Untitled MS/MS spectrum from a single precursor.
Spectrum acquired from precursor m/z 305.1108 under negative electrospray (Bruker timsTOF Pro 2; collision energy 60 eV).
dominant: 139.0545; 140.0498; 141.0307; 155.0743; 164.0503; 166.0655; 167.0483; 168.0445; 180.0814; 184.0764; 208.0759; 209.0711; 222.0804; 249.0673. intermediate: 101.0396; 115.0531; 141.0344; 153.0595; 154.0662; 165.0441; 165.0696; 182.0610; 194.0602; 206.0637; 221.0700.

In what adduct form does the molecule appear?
[M-H]-
Which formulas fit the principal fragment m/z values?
221.0700 C14H9N2O-, 168.0445 C11H6NO-, 167.0483 C12H7O-, 166.0655 C12H8N-, 140.0498 C10H6N-
Formula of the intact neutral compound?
C16H16F2N2O2
Rings/DBs:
9
2D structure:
Cc1[nH]c(=O)c(C(=O)N(C)CC(F)F)cc1-c1ccccc1
